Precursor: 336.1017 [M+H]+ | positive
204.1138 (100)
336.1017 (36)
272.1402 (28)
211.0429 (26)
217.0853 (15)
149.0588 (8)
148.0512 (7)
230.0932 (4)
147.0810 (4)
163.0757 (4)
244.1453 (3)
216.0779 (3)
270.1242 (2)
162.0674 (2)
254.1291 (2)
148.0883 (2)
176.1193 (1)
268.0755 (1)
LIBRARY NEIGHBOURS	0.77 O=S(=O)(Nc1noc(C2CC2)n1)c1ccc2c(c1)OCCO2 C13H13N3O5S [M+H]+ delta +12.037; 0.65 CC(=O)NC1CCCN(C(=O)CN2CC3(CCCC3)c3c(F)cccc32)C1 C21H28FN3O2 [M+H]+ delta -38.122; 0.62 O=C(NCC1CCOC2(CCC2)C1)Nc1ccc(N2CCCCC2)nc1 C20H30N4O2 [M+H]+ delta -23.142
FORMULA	C15H17N3O4S
RDBE	9
SMILES	CC1(C)Cc2cc(S(=O)(=O)Nc3noc(C4CC4)n3)ccc2O1
NAME	N-(5-cyclopropyl-1,2,4-oxadiazol-3-yl)-2,2-dimethyl-2,3-dihydro-1-benzofuran-5-sulfonamide
INSTRUMENT	Bruker timsTOF Pro 2
COLLISION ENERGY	20 eV
CCS	183.1
